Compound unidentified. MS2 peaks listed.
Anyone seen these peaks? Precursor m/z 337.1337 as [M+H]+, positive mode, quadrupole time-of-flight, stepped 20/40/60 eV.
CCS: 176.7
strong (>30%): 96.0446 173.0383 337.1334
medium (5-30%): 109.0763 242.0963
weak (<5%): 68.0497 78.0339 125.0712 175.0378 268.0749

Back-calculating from [M+H]+, 337.1337 - 1.0073 yields a neutral mass of 336.1264 Da.
Accurate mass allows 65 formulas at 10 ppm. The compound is C15H20N4O3S (+2.4 ppm, 8 rings plus double bonds).
Assigned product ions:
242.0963 C10H16N3O2S+, loss of C5H5NO
109.0763 C6H9N2+, loss of C9H12N2O3S
96.0446 C5H6NO+, loss of C10H15N3O2S
68.0497 C4H6N+, loss of C11H15N3O3S
Substructures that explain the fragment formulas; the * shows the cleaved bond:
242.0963 *C1CCN(S(=O)(=O)c2c(C)nn(C)c2C)C1
109.0763 *c1c(C)nn(C)c1C
96.0446 *Oc1cccnc1
68.0497 *C1CCN(*)C1
Name: 3-({1-[(1,3,5-trimethyl-1H-pyrazol-4-yl)sulfonyl]pyrrolidin-3-yl}oxy)pyridine; Formula: C15H20N4O3S; SMILES: Cc1nn(C)c(C)c1S(=O)(=O)N1CCC(Oc2cccnc2)C1
